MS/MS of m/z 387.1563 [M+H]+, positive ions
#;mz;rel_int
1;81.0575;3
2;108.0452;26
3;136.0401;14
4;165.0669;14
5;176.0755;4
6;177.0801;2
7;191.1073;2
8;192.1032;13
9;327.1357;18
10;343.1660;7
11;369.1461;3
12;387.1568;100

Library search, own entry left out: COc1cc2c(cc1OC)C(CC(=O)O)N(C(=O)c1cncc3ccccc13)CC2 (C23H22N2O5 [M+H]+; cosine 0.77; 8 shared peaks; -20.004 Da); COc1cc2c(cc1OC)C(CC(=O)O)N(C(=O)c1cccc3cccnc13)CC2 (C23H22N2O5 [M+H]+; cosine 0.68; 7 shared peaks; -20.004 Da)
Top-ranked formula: C20H22N2O6
Formula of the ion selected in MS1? C20H23N2O6+
Structure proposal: COc1cc2c(cc1OC)C(CC(=O)O)N(C(=O)c1cccc(=O)n1C)CC2
Instrument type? Bruker timsTOF Pro 2
Collision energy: stepped 20/40/60 eV
Collision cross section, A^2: 193.3
